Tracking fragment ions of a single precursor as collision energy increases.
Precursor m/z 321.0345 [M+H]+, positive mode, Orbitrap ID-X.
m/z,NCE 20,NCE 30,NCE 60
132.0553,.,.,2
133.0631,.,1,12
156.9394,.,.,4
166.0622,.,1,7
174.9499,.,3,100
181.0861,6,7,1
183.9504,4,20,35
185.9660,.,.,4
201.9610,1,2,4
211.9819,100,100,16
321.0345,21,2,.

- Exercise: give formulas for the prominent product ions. 211.9819 C7H7BrN3+, 183.9504 C5H3BrN3+, 133.0631 C7H7N3+
- What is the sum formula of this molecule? C13H13BrN4O
- In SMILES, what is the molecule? Cc1cc(OC2CN(c3ncc(Br)cn3)C2)ccn1
